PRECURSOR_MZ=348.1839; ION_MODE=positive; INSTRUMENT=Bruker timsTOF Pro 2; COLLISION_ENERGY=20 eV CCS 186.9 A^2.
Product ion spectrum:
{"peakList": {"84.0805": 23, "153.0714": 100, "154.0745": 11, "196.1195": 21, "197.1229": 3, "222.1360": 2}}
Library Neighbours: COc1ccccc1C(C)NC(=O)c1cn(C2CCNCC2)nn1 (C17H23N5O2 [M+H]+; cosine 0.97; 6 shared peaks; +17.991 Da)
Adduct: [M+H]+
Neutral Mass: 347.1758
Candidate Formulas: C17H22FN5O2 (+2.5 ppm), C17H31ClNO2P (-4.2 ppm), C12H25N7O3S (+7.7 ppm); 39 CHNOPSFCl formulas within 10 ppm
Formula: C17H22FN5O2
Smiles: C1CC(n2cc(C(=O)NC(C)c3c(F)cccc3OC)nn2)CCN1
